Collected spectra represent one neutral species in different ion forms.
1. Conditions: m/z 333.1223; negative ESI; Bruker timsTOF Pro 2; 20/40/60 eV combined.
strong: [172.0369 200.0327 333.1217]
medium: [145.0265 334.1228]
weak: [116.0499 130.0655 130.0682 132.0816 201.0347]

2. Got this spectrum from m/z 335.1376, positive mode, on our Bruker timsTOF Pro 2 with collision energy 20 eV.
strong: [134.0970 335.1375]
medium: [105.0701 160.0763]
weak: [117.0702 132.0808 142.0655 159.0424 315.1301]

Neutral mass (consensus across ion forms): 334.1296 from 333.1223 as [M-H]-; 334.1303 from 335.1376 as [M+H]+
Question: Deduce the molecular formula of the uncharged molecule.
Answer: C18H17F3N2O
Question: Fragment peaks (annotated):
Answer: from the [M+H]+ precursor, 160.0763 C10H10NO+; 134.0970 C9H12N+; 105.0701 C8H9+
Question: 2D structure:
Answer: O=C(NCc1cccc(C(F)(F)F)c1)N1CCc2ccccc2C1
